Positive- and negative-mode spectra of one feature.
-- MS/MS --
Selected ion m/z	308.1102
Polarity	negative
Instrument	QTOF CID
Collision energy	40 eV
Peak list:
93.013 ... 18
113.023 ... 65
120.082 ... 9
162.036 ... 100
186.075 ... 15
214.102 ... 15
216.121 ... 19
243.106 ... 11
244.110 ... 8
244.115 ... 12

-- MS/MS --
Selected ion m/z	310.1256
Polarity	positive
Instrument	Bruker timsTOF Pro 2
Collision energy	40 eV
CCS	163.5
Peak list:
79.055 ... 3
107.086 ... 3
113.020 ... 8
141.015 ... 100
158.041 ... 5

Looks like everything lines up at 309.1175 from 308.1102 as [M-H]-, 309.1183 from 310.1256 as [M+H]+ neutral.
So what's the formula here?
C16H17F2NO3
Note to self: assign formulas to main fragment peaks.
from the [M+H]+ precursor, 158.041 C7H6F2NO+, 141.015 C7H3F2O+, 113.020 C6H3F2+
Compound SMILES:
c1cc(F)c(C(=O)N2C(C(=O)O)CC3CCCCC32)cc1F
